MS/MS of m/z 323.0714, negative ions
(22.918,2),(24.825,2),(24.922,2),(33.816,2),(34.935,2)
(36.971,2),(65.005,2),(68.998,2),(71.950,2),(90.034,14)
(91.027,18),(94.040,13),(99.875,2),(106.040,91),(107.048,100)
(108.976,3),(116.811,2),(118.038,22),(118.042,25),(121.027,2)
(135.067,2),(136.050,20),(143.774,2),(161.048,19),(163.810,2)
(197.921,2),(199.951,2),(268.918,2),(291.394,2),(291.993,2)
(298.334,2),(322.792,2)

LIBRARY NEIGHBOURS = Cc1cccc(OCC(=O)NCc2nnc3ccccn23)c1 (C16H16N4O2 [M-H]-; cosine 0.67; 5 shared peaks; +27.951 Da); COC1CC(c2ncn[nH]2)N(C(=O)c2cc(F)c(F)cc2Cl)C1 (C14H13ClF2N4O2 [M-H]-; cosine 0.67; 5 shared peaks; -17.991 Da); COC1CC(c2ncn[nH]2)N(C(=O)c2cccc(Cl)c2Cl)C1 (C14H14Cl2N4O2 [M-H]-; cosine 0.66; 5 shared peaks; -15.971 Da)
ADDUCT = [M-H]-
FORMULA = C14H14ClFN4O2
SMILES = n1cn[nH]c1C1CC(OC)CN1C(=O)c1cccc(F)c1Cl
INSTRUMENT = Bruker timsTOF Pro 2
COLLISION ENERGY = 60 eV
CCS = 177.5
